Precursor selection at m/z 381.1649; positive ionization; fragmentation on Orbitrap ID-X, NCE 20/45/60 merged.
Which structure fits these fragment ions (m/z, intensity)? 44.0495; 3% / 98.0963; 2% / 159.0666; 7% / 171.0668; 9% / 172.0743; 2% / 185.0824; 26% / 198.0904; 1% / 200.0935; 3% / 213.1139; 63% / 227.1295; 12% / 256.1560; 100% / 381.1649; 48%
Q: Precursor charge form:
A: [M+H]+
Q: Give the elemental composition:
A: C17H19F3N6O
Q: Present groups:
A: urea, pyrrolidine, imidazole, trifluoromethyl
Q: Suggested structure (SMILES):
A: CCC1CN(C(=O)NCC(F)(F)F)CC1c1cnc2cnc3[nH]ccc3n12
Q: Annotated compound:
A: Upadacitinib
